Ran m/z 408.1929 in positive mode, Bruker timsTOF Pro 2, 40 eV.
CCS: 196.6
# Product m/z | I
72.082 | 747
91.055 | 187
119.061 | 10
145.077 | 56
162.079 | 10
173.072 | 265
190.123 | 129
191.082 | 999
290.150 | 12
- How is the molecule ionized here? [M+H]+
- Formula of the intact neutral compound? C23H25N3O4
- Identify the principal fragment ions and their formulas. 191.082 C10H11N2O2+; 173.072 C10H9N2O+; 72.082 C4H10N+
- List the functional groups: ester, amide, benzene ring, pyridine, pyrimidine
- Propose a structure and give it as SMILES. CC(C)C(NC(=O)Cc1ccccc1)C(=O)OCc1cc(=O)n2cc(C)ccc2n1
